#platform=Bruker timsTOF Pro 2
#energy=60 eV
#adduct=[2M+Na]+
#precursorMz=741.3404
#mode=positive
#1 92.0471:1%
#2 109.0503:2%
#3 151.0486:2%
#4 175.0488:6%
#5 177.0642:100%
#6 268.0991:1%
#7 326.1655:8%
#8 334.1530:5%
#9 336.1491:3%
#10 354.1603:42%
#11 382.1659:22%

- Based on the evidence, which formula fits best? C18H22FN5O2
- What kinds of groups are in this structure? amide; benzene ring; pyrrolidine; aryl fluoride
- Enter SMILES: O=C(c1cn(CC(=O)N(C)C)nn1)N1CCCC1Cc1ccc(F)cc1
